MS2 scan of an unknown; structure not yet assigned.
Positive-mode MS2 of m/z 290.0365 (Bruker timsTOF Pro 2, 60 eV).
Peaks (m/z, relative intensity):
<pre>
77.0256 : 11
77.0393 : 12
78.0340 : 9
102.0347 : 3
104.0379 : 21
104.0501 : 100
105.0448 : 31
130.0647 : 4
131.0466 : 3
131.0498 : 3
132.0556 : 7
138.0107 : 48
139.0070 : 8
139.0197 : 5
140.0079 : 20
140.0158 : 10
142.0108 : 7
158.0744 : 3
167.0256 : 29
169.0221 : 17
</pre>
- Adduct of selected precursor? [M+H]+
- Which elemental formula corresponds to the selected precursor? C10H13ClN3O3S+
- The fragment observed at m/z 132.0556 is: C7H6N3+
- Informative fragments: 77.0393 = phenyl
- Based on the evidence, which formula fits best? C10H12ClN3O3S
- Enter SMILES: COCCS(=O)(=O)Nc1ccc(Cl)c2cn[nH]c12
